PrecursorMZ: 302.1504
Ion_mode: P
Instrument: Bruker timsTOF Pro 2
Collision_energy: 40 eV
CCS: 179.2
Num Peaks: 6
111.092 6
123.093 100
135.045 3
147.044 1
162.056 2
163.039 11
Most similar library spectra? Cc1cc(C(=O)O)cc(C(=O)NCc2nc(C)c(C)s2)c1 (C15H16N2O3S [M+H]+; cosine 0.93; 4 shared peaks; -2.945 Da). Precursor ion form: [M+H]+. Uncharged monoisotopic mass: 301.1426. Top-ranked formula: C16H19N3O3. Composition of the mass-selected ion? C16H20N3O3+. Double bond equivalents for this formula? 9. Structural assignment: Cc1ccc(C(=O)NCc2c(C)nn(C)c2C)cc1C(=O)O.
